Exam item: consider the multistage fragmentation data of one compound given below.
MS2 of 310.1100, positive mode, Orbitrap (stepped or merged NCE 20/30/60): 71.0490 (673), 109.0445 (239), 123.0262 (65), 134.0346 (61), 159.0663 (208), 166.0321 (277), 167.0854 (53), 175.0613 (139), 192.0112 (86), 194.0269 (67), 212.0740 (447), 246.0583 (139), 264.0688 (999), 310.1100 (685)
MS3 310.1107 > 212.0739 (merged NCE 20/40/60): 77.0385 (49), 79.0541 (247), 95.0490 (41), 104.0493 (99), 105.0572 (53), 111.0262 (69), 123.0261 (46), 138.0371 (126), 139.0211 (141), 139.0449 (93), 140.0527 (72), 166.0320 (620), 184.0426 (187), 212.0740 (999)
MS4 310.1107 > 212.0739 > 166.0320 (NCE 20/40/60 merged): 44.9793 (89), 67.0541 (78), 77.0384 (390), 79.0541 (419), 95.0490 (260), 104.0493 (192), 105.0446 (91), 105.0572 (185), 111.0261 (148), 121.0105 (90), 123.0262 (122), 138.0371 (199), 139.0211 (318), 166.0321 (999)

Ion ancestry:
C15H20NO4S+ -(C5H6O2)-> C10H14NO2S+ -(C2H6O)-> C8H8NOS+
adduct	[M+H]+
formula	C15H19NO4S
smiles	CCOC(=O)c1c(NC(=O)C2CCCO2)sc2c1CCC2
